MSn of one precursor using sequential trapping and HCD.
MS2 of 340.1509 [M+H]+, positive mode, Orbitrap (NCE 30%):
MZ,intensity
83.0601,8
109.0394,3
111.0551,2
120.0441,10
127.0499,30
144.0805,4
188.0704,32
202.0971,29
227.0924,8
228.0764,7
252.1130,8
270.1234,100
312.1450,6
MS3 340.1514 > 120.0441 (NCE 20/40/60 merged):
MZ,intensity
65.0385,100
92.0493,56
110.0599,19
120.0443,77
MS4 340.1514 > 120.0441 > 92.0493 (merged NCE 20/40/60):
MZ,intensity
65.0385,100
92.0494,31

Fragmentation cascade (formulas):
C16H18N7O2+ -(C9H12N6O)-> C7H6NO+ -(CO)-> C6H6N+
Q: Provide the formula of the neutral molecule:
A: C16H17N7O2
Q: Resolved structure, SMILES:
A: Cn1ccnc1C(=O)c1cccc(NC(=O)CCCn2cnnn2)c1
